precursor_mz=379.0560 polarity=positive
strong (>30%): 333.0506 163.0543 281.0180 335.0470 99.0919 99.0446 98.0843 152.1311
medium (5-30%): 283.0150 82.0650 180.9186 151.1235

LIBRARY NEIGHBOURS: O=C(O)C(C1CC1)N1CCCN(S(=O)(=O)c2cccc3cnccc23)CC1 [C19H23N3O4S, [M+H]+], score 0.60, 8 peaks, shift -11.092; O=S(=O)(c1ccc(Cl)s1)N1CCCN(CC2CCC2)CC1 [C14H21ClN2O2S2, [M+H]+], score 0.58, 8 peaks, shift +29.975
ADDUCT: [M+H]+
FORMULA: C14H19ClN2O4S2
RDBE: 6
GROUPS: carboxylic acid; tertiary amine; sulfonamide; thiophene; aryl chloride
SMILES: O=C(O)C(C1CC1)N1CCCN(S(=O)(=O)c2ccc(Cl)s2)CC1
NAME: 2-{4-[(5-chlorothiophen-2-yl)sulfonyl]-1,4-diazepan-1-yl}-2-cyclopropylacetic acid
INSTRUMENT: Bruker timsTOF Pro 2
COLLISION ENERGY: 40 eV
CCS: 179.4
